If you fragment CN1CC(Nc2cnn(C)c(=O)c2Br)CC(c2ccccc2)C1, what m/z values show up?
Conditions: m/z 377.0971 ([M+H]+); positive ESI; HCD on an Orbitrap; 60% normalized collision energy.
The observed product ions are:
44.0494 / 28% C2H6N+;
56.0494 / 12% C3H6N+;
70.0649 / 18% C4H8N+;
91.0541 / 100% C7H7+;
105.0698 / 17% C8H9+;
115.0541 / 16% C9H7+;
117.0698 / 75% C9H9+;
128.0620 / 24% C10H8+;
129.0699 / 19% C10H9+;
131.0856 / 21% C10H11+;
132.0807 / 17% C9H10N+;
133.0886 / 36% C9H11N+;
144.0809 / 13% C10H10N+;
160.1122 / 70% C11H14N+;
174.1280 / 87% C12H16N+;
179.0930 / 11% C8H11N4O+
